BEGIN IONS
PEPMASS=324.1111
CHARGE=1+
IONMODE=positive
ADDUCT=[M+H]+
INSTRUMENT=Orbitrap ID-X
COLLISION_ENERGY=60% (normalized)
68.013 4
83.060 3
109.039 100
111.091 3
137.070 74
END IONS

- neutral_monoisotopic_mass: 323.1037
- Formula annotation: C15H18ClN3O3
- Which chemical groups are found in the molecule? amide; methoxy; benzene ring; pyrazole; aryl chloride
- Which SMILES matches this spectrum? O(C)c1cc(Cl)c(OC)cc1NC(=O)c1cn(CC)nc1C
- What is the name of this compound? N-(4-chloro-2,5-dimethoxyphenyl)-1-ethyl-3-methyl-1H-pyrazole-4-carboxamide
